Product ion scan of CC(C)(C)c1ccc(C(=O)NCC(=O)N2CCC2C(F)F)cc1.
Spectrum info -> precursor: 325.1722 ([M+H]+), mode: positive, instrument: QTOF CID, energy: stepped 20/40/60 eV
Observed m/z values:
strong (>30%): 161.0971 218.1183
medium (5-30%): 91.0549 105.0705 108.0625 118.0782 146.0731
weak (<5%): 133.1018
CCS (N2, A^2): 255.1
